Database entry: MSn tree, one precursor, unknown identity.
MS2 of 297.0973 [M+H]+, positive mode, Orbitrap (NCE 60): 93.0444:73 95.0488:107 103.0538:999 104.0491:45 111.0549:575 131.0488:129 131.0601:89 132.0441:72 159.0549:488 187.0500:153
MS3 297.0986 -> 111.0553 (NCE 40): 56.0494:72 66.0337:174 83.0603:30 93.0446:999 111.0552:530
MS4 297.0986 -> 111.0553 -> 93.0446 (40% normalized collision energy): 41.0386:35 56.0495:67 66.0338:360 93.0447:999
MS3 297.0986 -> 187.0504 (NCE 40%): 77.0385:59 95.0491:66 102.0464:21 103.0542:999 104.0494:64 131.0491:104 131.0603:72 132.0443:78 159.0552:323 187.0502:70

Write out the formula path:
C15H13N4O3+ -(C10H6N2O2)-> C5H7N2O+ -(H2O)-> C5H5N2+
C15H13N4O3+ -(C5H6N2O)-> C10H7N2O2+
Molecular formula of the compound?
C15H12N4O3
Proposed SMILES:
O=C(Cc1n[nH]c(=O)c2ccccc12)Nc1ccc[nH]c1=O
